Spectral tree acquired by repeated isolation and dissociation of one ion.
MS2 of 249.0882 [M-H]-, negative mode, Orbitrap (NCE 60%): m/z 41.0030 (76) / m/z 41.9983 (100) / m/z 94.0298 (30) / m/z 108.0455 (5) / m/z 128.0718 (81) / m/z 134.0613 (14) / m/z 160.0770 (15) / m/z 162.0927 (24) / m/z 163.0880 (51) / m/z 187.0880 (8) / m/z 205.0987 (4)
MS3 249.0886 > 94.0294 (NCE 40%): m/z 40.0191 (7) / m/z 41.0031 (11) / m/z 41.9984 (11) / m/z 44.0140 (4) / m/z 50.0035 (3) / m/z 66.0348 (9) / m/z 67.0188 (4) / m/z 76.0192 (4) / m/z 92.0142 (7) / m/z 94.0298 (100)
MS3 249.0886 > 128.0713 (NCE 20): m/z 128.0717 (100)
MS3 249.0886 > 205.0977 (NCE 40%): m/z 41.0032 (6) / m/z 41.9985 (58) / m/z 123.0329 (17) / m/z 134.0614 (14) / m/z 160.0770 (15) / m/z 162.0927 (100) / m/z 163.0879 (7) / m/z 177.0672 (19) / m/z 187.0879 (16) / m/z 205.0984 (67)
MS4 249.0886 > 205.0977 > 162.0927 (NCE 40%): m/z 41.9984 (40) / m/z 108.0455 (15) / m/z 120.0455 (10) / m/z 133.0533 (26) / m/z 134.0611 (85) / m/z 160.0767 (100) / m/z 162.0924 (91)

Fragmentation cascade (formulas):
C12H13N2O4- -(C7H9NO3)-> C5H4NO-
C12H13N2O4- -(C6H3NO2)-> C6H10NO2-
C12H13N2O4- -(CO2)-> C11H13N2O2- -(CHNO)-> C10H12NO-
Question: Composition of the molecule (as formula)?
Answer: C12H14N2O4
Question: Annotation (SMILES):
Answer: C(=O)(c1ccc(=O)[nH]c1)N1CCCCC1C(=O)O
